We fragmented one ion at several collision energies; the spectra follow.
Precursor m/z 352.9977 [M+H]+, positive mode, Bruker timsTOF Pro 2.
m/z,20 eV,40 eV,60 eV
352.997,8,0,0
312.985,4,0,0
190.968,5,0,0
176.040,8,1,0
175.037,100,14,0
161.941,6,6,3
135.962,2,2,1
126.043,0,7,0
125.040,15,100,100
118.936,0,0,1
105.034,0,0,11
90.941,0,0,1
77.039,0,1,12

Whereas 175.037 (C8H6F3O+) is the most intense fragment under gentle conditions, 125.040 (C7H6FO+) prevails under harsh ones.
Q: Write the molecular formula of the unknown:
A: C12H8ClF3N2O3S
Q: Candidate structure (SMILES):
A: s1nc(O)c(Cl)c1C(=O)NCc1ccc(OC(F)F)c(F)c1
